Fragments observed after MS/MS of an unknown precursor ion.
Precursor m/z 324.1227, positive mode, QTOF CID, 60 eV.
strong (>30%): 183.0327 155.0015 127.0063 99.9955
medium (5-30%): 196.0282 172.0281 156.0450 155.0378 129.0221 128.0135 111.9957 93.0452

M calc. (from [M+H]+): 324.1227 - 1.0073 = 323.1154 Da
Of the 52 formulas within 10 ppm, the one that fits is C14H18ClN5O2 (+1.6 ppm, RDBE 8).
Product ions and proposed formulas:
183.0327 C8H8ClN2O+, loss of C6H11N3O
172.0281 C6H7ClN3O+, loss of C8H12N2O
155.0015 C6H4ClN2O+, loss of C8H15N3O
129.0221 C5H6ClN2+, loss of C9H13N3O2
127.0063 C5H4ClN2+, loss of C9H15N3O2
Structure: CCNc1ncc(C(=O)NC(C)(C)c2noc(C)n2)cc1Cl (C14H18ClN5O2).
